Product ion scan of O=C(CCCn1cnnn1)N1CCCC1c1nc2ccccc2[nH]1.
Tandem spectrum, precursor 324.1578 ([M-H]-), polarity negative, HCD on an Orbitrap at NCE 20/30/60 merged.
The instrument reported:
mz | Intensity
:--- | :---
324.1567 | 0.30
296.1508 | 0.08
186.1027 | 1.00
158.0714 | 0.09
117.0451 | 0.25
109.0400 | 0.04
69.0200 | 0.04
